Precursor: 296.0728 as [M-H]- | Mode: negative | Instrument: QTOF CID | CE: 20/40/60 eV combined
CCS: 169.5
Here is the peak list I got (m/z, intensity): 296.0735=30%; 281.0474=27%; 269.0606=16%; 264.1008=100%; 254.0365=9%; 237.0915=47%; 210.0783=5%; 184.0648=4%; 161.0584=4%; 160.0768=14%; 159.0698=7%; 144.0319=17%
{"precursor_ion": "C13H10N7S-", "formula": "C13H11N7S", "smiles": "Cc1nc2nc(Sc3nccnc3C#N)nn2c(C)c1C"}
